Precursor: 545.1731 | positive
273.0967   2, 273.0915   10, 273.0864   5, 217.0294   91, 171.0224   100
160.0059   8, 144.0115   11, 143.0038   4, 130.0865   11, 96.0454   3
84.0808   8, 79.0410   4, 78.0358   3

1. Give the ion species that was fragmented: [2M+H]+
2. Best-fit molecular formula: C11H16N2O4S
3. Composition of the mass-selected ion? C22H33N4O8S2+
4. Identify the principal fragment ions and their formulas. 171.0224 C6H7N2O2S+, 144.0115 C5H6NO2S+, 130.0865 C6H12NO2+
5. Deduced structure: C(C)C(C)N(CC(=O)O)S(=O)(=O)c1cccnc1
6. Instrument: Bruker timsTOF Pro 2
7. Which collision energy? 60 eV
8. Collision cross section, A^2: 215.1
